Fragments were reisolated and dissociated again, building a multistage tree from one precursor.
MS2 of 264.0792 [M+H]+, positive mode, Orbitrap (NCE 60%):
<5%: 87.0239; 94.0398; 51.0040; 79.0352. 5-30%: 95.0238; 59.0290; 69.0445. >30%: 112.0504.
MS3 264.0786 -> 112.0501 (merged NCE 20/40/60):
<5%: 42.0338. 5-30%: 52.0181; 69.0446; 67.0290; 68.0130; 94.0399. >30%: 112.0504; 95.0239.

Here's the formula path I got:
C9H12F2N3O4+ -(C5H6F2O3)-> C4H6N3O+
Formula: C9H11F2N3O4
Is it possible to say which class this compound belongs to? Pyrimidine nucleosides / Pyrimidine 2-deoxyribonucleosides
What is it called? gemcitabine
Best-matching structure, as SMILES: Nc1ccn(C2OC(CO)C(O)C2(F)F)c(=O)n1
The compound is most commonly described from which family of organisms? Trichocomaceae
